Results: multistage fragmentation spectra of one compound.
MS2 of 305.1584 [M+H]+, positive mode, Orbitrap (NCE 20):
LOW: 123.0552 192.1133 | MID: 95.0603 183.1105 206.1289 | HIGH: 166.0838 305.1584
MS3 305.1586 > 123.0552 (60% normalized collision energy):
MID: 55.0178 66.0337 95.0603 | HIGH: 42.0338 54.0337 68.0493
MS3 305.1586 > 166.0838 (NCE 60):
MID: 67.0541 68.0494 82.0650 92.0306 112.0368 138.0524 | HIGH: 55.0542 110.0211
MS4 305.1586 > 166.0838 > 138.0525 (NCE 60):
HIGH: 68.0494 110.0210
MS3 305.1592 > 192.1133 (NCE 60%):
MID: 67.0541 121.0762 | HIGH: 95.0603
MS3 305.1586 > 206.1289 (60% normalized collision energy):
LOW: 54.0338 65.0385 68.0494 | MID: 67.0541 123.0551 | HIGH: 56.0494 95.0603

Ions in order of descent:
C13H20F3N4O+ -(C7H13F3N2)-> C6H7N2O+
C13H20F3N4O+ -(C6H9N3O)-> C7H11F3N+ -(C2H4)-> C5H7F3N+
C13H20F3N4O+ -(C3H6F3N)-> C10H14N3O+
C13H20F3N4O+ -(C2H4F3N)-> C11H16N3O+
formula	C13H19F3N4O
smiles	Cn1cc(CC(=O)NC2CCN(CC(F)(F)F)CC2)cn1
